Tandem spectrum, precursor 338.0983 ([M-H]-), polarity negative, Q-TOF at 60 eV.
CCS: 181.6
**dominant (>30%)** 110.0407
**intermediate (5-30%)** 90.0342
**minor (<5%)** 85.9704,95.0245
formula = C15H18FN3O3S
fragments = 110.0407 C6H5FN-; 90.0342 C6H4N-
smiles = CC(C)Cc1noc(CS(=O)CC(=O)Nc2cccc(F)c2)n1
